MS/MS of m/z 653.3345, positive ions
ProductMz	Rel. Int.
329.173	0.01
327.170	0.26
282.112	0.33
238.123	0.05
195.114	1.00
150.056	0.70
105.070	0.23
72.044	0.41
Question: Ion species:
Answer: [2M+H]+
Question: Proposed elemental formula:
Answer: C19H22N2O3
Question: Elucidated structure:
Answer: COc1cc(C(=O)N(C)C)ccc1NC(=O)Cc1ccccc1C
Question: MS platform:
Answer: Bruker timsTOF Pro 2
Question: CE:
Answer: 60 eV
Question: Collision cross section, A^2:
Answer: 251.5
